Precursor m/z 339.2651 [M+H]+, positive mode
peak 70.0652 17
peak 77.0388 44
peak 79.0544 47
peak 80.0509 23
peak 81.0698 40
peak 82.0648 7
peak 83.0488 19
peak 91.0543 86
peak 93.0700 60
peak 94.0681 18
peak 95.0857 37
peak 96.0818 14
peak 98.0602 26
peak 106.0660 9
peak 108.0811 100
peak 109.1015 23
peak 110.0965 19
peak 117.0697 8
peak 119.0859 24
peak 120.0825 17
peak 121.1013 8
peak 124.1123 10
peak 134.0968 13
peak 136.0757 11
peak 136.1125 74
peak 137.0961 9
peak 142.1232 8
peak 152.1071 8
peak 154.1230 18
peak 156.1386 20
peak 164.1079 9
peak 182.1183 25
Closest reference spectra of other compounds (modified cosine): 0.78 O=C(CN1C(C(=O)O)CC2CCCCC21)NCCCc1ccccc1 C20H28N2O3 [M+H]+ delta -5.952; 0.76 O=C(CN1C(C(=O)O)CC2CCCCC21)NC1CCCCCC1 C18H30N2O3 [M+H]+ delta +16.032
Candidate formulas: C16H35FN2O4 (-0.8 ppm), C19H34N2O3 (+2.6 ppm), C14H32F2N6O (-8.1 ppm); 13 CHNOPSFCl formulas within 10 ppm
Chemical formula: C19H34N2O3
What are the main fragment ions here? 136.1125 C9H14N+, 108.0811 C7H10N+, 93.0700 C7H9+, 91.0543 C7H7+, 79.0544 C6H7+
Assigned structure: CC(C)C1OCCCC1CNC(=O)N1CCCC1C1CCOCC1
Instrument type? Bruker timsTOF Pro 2
Energy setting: 60 eV
CCS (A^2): 183.3
